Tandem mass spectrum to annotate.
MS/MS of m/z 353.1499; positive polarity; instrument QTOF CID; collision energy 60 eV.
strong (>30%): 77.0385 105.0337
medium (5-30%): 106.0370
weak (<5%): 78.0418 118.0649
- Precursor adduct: [M+H]+
- What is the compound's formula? C20H20N2O4
- 2D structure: O=C(Nc1ccc2c(c1)OCCCO2)C1CCN1C(=O)c1ccccc1
- Which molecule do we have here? 1-benzoyl-N-(3,4-dihydro-2H-1,5-benzodioxepin-7-yl)azetidine-2-carboxamide
